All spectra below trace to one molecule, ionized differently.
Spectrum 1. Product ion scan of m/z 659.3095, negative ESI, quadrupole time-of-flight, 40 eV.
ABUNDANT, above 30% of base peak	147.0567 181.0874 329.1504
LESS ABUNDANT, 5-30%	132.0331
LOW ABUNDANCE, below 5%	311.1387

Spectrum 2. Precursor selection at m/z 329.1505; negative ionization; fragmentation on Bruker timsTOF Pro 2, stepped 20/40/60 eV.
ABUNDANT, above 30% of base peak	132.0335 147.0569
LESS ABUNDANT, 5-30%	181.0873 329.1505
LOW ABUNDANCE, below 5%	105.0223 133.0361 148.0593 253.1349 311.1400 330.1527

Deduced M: 330.1584 from 659.3095 as [2M-H]-; 330.1578 from 329.1505 as [M-H]-.
Q: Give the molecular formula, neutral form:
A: C18H22N2O4
Q: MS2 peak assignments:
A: from the [2M-H]- precursor, 329.1504 C18H21N2O4-; 181.0874 C10H13O3-; 147.0567 C8H7N2O-; 132.0331 C7H4N2O-
Q: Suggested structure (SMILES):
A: COc1ccc(C#N)cc1NC(=O)CC1(C(=O)O)CCCCCC1
Q: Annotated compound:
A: 1-{[(5-cyano-2-methoxyphenyl)carbamoyl]methyl}cycloheptane-1-carboxylic acid
